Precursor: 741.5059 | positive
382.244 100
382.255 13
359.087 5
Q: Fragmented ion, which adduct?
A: [2M+Na]+
Q: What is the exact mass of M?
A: 359.2573
Q: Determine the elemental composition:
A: C21H33N3O2
Q: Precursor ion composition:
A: C42H66N6NaO4+
Q: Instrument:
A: Bruker timsTOF Pro 2
Q: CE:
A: stepped 20/40/60 eV
